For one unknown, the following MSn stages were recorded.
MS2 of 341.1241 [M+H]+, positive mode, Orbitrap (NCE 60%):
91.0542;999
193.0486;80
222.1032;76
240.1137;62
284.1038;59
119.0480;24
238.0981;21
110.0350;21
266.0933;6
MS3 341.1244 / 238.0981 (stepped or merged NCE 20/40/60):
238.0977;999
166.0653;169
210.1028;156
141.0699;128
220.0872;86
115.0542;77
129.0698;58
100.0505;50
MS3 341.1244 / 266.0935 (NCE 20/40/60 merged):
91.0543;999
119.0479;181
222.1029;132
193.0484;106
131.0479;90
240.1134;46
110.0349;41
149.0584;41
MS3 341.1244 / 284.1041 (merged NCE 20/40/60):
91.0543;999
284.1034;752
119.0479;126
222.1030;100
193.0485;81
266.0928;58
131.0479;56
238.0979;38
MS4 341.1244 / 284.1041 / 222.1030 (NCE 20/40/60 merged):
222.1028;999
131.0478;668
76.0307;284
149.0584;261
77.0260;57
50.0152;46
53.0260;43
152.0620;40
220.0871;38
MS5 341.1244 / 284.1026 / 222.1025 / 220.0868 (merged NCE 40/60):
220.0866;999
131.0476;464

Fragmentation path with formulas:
C17H17N4O4+, minus C3H5NO3 gives C14H12N3O+
C17H17N4O4+, minus C2H5NO2 gives C15H12N3O2+
Question: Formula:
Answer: C17H16N4O4
Question: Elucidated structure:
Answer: c1(CCc2cc(=O)c(C(=O)NCC(=O)O)c3nc[nH]n23)ccccc1
Question: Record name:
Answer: Enarodustat
